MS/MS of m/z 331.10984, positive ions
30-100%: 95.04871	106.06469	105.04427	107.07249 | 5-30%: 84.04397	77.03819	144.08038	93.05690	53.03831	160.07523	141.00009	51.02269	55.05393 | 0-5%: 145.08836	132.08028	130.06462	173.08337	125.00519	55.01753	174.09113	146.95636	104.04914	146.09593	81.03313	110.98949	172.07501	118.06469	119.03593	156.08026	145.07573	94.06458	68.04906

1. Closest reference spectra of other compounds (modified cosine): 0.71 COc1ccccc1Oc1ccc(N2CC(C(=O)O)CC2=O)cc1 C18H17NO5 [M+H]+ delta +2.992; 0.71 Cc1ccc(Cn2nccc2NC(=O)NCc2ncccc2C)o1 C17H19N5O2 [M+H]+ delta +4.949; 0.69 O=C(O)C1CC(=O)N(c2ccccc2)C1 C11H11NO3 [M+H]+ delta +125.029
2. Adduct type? [M+H]+
3. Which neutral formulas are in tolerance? C19H19ClO3 (+0.9 ppm), C11H23ClN2O5S (+2.9 ppm), C17H18N2O3S (-3.8 ppm), C8H20FN6O3PS (-4.1 ppm), C14H28Cl2S2 (+4.9 ppm); 38 CHNOPSFCl formulas within 5 ppm
4. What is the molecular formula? C17H18N2O3S
5. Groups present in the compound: lactam; sulfonamide; benzene ring
6. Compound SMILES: O=C1CC(CNS(=O)(=O)c2ccccc2)CN1c1ccccc1
7. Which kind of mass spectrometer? Orbitrap ID-X
8. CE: NCE 60
